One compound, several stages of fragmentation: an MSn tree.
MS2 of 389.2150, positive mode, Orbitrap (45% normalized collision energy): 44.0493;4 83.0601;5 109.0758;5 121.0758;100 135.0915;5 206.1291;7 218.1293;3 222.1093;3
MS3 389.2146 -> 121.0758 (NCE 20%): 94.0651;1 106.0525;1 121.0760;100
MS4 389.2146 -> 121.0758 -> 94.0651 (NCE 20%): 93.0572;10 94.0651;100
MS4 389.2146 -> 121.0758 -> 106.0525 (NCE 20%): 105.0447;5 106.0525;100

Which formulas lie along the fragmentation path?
C21H27F2N4O+ -(C14H18F2N2O)-> C7H9N2+ -(CHN)-> C6H8N+
C21H27F2N4O+ -(C14H18F2N2O)-> C7H9N2+ -(CH3)-> C6H6N2+
Fragmented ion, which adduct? [M+H]+
What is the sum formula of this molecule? C21H26F2N4O
Deduced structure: Cn1ccnc1C1CN(CCCc2c(F)cccc2F)CC1NC(=O)C1CC1
